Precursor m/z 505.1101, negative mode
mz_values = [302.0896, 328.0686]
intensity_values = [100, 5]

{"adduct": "[M-H]-", "neutral_mass": "506.1177", "candidate_formulas": "C24H16F6N4O2 (-0.7 ppm), C29H16F2N4O3 (-3.3 ppm), C16H24ClN8O7P (-4.0 ppm), C15H27N2O15P (+4.9 ppm); 275 CHNOPSFCl formulas within 5 ppm", "formula": "C24H16F6N4O2", "fragments": "302.0896 C16H11F3N3-", "smiles": "N#Cc1ccc(CC(=NNC(=O)Nc2ccc(OC(F)(F)F)cc2)c2cccc(C(F)(F)F)c2)cc1", "name": "Metaflumizone", "instrument": "Orbitrap ID-X", "collision_energy": "NCE 20"}
